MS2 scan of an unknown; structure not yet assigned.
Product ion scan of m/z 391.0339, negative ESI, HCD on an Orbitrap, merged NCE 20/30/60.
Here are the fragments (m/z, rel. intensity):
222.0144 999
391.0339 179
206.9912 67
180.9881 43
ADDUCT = [M-H]-
FORMULA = C18H17ClN2O2S2
SMILES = Cc1nc(-c2ccc(Cl)cc2)sc1CCNS(=O)(=O)c1ccccc1
